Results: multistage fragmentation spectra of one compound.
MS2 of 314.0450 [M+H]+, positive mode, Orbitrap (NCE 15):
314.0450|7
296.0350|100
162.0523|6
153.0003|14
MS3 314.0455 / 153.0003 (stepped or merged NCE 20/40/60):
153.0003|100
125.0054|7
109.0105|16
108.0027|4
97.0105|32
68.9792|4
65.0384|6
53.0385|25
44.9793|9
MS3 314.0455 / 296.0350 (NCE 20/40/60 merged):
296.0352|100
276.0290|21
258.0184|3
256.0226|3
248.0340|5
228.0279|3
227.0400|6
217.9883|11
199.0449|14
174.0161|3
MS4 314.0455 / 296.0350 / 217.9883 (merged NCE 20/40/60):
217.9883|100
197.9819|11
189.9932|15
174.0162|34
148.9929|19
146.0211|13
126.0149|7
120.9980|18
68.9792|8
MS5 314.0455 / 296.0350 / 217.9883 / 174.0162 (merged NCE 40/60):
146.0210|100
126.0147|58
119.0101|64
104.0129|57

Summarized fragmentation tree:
C14H11F3NO2S+, minus C7H6F3N gives C7H5O2S+
C14H11F3NO2S+, minus H2O gives C14H9F3NOS+
- From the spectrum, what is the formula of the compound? C14H10F3NO2S
- Connectivity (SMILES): Nc1cc(C(F)(F)F)ccc1Sc1ccccc1C(=O)O
